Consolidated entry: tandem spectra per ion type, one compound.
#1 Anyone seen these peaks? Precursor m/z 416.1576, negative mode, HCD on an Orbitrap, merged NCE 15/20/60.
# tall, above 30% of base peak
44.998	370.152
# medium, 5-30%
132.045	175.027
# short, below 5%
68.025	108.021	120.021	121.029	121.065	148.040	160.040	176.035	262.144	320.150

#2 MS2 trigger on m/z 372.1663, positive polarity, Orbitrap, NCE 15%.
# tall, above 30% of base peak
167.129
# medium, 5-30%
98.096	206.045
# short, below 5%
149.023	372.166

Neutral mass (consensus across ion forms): 371.1594 from 416.1576 as [M+HCOO]-, 371.1590 from 372.1663 as [M+H]+
{"formula": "C18H21N5O4", "fragments": "from the [M+HCOO]- precursor, 370.152 C18H20N5O4-; 132.045 C8H6NO-; 121.029 C7H5O2-; 68.025 C2H2N3-; 44.998 CHO2-", "smiles": "O=C(NCC(=O)N1CCC(Cn2ccnn2)CC1)c1ccc2c(c1)OCO2"}
